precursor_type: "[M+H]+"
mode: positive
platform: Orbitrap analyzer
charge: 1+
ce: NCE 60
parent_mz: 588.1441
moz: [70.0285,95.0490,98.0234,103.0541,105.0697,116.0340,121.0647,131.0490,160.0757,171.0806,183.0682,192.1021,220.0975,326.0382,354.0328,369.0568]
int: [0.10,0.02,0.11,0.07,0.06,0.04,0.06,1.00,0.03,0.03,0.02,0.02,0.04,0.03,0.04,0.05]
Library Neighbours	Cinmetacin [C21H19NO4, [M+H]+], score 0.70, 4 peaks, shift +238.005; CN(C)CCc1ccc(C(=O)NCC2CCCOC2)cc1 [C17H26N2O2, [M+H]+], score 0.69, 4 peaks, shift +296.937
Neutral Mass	587.1379
Formula	C32H27Cl2N3O4
Fragments	220.0975 C12H14NO3+, 131.0490 C9H7O+, 116.0340 C4H6NO3+, 105.0697 C8H9+, 103.0541 C8H7+, 98.0234 C4H4NO2+, 70.0285 C3H4NO+
Smiles	COc1ccc2cc(-c3cc(-c4cc(Cl)cc(Cl)c4)nn3C(C)c3ccc(C(=O)NCCC(=O)O)cc3)ccc2c1
